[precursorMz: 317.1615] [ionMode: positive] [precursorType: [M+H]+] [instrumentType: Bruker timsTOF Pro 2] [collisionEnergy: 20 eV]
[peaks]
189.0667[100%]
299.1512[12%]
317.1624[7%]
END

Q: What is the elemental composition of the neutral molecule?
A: C16H20N4O3
Q: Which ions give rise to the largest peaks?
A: 299.1512 C16H19N4O2+; 189.0667 C10H9N2O2+
Q: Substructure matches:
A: amide; lactam; benzene ring
Q: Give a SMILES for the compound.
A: CN(C)c1nc2cc(C(=O)NCCC3CCC(=O)N3)ccc2o1
